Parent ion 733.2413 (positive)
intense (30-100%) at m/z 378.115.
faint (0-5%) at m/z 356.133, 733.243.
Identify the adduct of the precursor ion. [2M+Na]+
Molecular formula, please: C15H16F3N5O2
Instrument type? Bruker timsTOF Pro 2
Energy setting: 20 eV
CCS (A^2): 248.7
